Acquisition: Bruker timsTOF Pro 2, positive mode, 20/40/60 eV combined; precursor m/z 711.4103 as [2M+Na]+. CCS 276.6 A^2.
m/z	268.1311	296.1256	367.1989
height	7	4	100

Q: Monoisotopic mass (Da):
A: 344.2100
Q: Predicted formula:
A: C20H28N2O3
Q: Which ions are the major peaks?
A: 367.1989 C20H28N2NaO3+, 296.1256 C16H19NNaO3+, 268.1311 C15H19NNaO2+
Q: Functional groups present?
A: amide; benzene ring; pyrrolidine
Q: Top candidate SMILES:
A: CC(OCC1CC1)C(=O)NC(Cc1ccccc1)C(=O)N1CCCC1
